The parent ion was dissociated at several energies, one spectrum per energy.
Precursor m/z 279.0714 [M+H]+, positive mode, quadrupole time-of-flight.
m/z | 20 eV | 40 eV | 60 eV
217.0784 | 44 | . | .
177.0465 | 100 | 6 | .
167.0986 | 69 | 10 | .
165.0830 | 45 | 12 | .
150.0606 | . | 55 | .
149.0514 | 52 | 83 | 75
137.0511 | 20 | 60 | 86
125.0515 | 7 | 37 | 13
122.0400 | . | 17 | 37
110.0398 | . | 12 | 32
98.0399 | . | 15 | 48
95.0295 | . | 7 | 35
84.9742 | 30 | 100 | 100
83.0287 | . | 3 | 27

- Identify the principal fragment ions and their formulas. 177.0465 C9H6FN2O+, 167.0986 C9H12FN2+, 165.0830 C9H10FN2+, 149.0514 C8H6FN2+, 137.0511 C7H6FN2+, 125.0515 C6H6FN2+, 122.0400 C7H5FN+, 110.0398 C6H5FN+
- What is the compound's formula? C12H11FN4OS
- Enter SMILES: c1snnc1C(=O)Nc1ccc(F)cc1NC1CC1
